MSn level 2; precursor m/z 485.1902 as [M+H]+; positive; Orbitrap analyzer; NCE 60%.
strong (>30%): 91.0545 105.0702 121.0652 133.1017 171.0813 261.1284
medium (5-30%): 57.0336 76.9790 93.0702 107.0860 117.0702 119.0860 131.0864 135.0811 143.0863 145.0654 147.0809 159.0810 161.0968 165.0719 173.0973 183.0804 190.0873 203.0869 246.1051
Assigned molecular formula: C25H31ClF2O5
Predicted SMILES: CCC(=O)OC1(C(=O)CCl)C(C)CC2C3CC(F)C4=CC(=O)C=CC4(C)C3(F)C(O)CC21C
Name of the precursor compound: Halobetasol propionate
